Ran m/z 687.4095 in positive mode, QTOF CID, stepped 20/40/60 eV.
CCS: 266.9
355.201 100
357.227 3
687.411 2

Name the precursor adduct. [2M+Na]+. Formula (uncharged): C19H28N2O3.
